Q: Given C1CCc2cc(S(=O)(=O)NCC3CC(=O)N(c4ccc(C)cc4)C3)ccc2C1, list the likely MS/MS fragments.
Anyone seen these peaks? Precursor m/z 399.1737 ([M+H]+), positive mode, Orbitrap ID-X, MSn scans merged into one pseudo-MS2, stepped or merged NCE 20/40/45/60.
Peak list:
- +++, >30%: 65.0385	91.0541	107.0490	120.0806	159.0915	399.1737
- ++, 5-30%: 121.0884	149.0959
